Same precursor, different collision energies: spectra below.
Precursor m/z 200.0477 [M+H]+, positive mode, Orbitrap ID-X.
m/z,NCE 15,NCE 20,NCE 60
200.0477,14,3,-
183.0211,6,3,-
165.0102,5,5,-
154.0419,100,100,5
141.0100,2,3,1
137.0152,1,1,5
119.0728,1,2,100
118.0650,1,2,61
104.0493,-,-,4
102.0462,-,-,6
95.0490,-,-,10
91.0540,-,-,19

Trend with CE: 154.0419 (C8H9ClN+) dominant early, 119.0728 (C8H9N+) dominant late.
- Give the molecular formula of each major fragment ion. 154.0419 C8H9ClN+; 119.0728 C8H9N+; 118.0650 C8H8N+; 91.0540 C7H7+
- Neutral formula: C9H10ClNO2
- Class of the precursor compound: Organic acids and derivatives > Carboxylic acids and derivatives > Amino acids, peptides, and analogues
- Output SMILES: O=C(O)C(N)Cc1ccc(Cl)cc1
- Structure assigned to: Fenclonine
